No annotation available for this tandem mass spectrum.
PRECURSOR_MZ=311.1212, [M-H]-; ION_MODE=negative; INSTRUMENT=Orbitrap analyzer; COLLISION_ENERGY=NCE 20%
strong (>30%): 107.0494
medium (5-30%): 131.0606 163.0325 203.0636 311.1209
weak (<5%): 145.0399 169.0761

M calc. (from [M-H]-): 311.1212 + 1.0073 = 312.1285 Da
formula_candidates=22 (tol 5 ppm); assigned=C18H20N2OS; error=-3.7 ppm; rdbe=10
Fragments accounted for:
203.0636 C11H11N2S-, loss of C7H8O
163.0325 C8H7N2S-, loss of C10H12O
131.0606 C8H7N2-, loss of C10H12OS
107.0494 C7H7O-, loss of C11H12N2S
Substructures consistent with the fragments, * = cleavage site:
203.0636 *CCCSCc1nc2ccccc2[nH]1
163.0325 *SCc1nc2ccccc2[nH]1
131.0606 *Cc1nc2ccccc2[nH]1
107.0494 *Oc1cccc(C)c1
Note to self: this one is Cc1cccc(OCCCSCc2nc3ccccc3[nH]2)c1, C18H20N2OS.
